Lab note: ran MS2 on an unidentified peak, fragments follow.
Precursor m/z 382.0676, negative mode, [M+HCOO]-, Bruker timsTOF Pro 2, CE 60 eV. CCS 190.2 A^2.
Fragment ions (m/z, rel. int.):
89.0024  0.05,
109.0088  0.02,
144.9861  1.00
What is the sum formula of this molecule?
C14H15ClF3NO3
Inferred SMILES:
O=C(CCOc1ccc(Cl)c(F)c1)N1CC(F)(F)CC1CO
